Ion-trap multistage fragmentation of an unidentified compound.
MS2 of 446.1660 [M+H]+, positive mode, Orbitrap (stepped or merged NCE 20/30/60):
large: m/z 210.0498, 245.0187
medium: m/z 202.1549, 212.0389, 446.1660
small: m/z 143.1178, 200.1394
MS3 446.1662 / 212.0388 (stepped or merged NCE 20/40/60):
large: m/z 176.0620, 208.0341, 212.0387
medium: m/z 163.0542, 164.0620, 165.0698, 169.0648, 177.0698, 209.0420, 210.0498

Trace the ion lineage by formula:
C23H29ClN3O2S+, minus C9H20N3O2S gives C14H9Cl+
1. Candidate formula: C23H28ClN3O2S
2. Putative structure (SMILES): NC(=O)CCN1CCN(CCOC2Cc3cc(Cl)ccc3Sc3ccccc32)CC1
3. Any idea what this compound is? 3-(4-{2-[(2-chloro-10,11-dihydrodibenzo[b,f]thiepin-10-yl)oxy]ethyl}-1-piperazinyl)propanamide
